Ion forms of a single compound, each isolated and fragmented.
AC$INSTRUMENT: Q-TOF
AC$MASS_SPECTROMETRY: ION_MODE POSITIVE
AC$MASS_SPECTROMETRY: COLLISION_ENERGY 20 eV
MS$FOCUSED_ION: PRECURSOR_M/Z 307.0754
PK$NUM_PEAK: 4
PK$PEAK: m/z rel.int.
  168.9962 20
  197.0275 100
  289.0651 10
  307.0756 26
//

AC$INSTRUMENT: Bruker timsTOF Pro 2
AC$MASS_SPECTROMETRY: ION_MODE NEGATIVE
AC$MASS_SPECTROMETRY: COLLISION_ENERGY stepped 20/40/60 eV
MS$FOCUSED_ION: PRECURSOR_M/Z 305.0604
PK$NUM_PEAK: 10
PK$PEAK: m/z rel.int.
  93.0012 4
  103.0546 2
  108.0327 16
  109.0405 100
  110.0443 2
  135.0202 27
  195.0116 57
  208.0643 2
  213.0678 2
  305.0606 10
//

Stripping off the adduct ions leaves 306.0681 from 307.0754 as [M+H]+, 306.0677 from 305.0604 as [M-H]-.
Q: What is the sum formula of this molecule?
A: C14H14N2O4S
Q: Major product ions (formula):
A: from the [M-H]- precursor, 195.0116 C9H7O3S-, 135.0202 C6H3N2O2-, 109.0405 C5H5N2O-, 108.0327 C5H4N2O-, 93.0012 C2H5O2S-
Q: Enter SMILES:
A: CCS(=O)(=O)c1ccccc1C(=O)Nc1cnccc1O
Q: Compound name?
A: 2-(ethanesulfonyl)-N-(4-hydroxypyridin-3-yl)benzamide
